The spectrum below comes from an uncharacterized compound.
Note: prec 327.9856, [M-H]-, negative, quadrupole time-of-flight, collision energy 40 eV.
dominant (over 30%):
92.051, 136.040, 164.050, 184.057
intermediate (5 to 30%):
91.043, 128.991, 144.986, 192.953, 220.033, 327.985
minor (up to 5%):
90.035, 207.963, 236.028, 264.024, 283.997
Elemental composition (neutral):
C13H9ClFNO4S
Known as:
3-(2-chloro-5-fluorobenzenesulfonamido)benzoic acid
Proposed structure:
O=C(O)c1cccc(NS(=O)(=O)c2cc(F)ccc2Cl)c1
